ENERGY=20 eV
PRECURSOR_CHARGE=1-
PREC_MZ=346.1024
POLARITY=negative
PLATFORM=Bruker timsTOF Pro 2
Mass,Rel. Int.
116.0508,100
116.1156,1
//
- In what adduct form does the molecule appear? [M-H]-
- Possible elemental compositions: C15H20F2NO4P (-0.4 ppm), C20H17N3OS (+1.3 ppm), C17H15F2N3O3 (+4.4 ppm), C11H16F2N7O2P (+7.4 ppm); 79 CHNOPSFCl formulas within 10 ppm
- So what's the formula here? C20H17N3OS
- Product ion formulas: 116.0508 C8H6N-
- Compound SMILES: CC(NC(=O)Cc1ccc(C#N)cc1)c1nc(-c2ccccc2)cs1
- State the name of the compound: 2-(4-cyanophenyl)-N-[1-(4-phenyl-1,3-thiazol-2-yl)ethyl]acetamide
